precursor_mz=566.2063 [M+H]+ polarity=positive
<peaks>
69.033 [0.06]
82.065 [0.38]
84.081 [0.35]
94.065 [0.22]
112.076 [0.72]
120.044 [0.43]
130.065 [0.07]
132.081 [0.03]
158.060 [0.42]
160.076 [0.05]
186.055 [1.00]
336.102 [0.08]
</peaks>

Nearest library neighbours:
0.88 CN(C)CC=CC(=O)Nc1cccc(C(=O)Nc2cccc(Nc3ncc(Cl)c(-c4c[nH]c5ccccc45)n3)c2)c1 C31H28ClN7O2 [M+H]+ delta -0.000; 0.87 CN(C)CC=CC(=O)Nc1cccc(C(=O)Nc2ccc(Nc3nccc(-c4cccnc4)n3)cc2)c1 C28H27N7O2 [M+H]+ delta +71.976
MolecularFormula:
C31H28ClN7O2
Fragment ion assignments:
186.055 C11H8NO2+, 158.060 C10H8NO+, 120.044 C7H6NO+, 112.076 C6H10NO+, 82.065 C5H8N+
Common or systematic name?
THZ1
Top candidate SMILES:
CN(C)CC=CC(=O)Nc1ccc(C(=O)Nc2cccc(Nc3ncc(Cl)c(-c4c[nH]c5ccccc45)n3)c2)cc1
Instrument:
Orbitrap ID-X
Collision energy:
NCE 60%
